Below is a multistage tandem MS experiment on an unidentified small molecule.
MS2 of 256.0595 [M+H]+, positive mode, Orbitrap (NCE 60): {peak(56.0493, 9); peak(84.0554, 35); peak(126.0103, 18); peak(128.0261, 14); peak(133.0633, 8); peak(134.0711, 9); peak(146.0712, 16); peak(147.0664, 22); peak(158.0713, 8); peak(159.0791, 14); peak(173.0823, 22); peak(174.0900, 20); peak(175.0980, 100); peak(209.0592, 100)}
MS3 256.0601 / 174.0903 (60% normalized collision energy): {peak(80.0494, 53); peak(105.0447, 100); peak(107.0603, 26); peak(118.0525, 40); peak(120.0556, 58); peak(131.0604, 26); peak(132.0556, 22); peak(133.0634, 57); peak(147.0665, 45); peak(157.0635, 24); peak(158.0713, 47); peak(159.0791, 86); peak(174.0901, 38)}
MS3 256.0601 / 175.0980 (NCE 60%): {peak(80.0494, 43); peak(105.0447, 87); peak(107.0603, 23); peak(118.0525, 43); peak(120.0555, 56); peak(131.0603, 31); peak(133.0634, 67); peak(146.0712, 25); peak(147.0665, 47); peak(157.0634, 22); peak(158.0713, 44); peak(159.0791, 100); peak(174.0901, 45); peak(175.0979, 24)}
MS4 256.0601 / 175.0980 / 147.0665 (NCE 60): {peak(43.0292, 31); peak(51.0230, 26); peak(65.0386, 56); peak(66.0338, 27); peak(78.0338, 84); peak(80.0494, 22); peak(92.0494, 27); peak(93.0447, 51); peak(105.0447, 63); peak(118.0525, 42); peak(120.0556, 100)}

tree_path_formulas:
C9H11ClN5O2+, minus ClHNO2 gives C9H10N4+
C9H11ClN5O2+, minus ClNO2 gives C9H11N4+, minus C2H4 gives C7H7N4+
1. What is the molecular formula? C9H10ClN5O2
2. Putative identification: Imidacloprid
3. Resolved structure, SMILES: c1cc(CN2CCN=C2N[N+](=O)[O-])cnc1Cl
